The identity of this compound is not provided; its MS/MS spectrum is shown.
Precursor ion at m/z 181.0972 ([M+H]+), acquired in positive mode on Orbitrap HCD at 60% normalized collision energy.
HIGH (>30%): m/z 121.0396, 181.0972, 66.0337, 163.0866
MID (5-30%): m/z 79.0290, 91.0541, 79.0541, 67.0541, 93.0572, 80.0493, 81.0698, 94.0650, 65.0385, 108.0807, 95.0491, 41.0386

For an [M+H]+ ion, the uncharged species has mass 181.0972 - 1.0073 = 180.0899 Da.
The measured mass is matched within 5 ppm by C9H12N2O2 alone (+0.3 ppm, RDBE 5).
Interpretation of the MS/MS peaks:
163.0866 C9H11N2O+, loss of water (H2O)
121.0396 C6H5N2O+, loss of C3H8O
93.0572 C6H7N+, loss of C3H6NO2
79.0290 C4H3N2+, loss of C5H10O2
67.0541 C5H7+, loss of C4H6N2O2
41.0386 C3H5+, loss of C6H8N2O2
Fragment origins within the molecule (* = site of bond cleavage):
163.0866 *C(=O)c1n[nH]c2c1CC(C)CC2
67.0541 *CCC(C)C*
The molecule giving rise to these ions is CC1CCc2[nH]nc(C(=O)O)c2C1 (C9H12N2O2).
